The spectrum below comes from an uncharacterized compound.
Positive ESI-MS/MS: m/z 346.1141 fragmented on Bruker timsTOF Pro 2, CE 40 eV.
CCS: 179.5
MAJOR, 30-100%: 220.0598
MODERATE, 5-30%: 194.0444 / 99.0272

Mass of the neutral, [M+H]+ basis: 346.1141 - 1.0073 = 345.1068 Da
10 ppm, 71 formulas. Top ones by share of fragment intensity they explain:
C7H16F5N5O5 -1.0 ppm, 100%
C10H16ClN9O3 +1.0 ppm, 100%
C16H16FN5OS +2.5 ppm, 100%
C16H11N9O -5.3 ppm, 100%
C19H15N5S +5.8 ppm, 100%
Fragment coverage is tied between C16H16FN5OS and C16H11N9O; the assignment is C16H16FN5OS (+2.5 ppm, RDBE 11).
Peak-by-peak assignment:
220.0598 C12H11FNS+, loss of C4H6N4O
194.0444 C10H9FNS+, loss of C6H8N4O
Substructure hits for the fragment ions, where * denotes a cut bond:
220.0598 *C(C)c1sc(-c2ccccc2F)nc1C
194.0444 *c1sc(-c2ccccc2F)nc1C
The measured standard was N-{1-[2-(2-fluorophenyl)-4-methyl-1,3-thiazol-5-yl]ethyl}-2-(1H-1,2,4-triazol-1-yl)acetamide (C16H16FN5OS), SMILES Cc1nc(-c2ccccc2F)sc1C(C)NC(=O)Cn1cncn1.
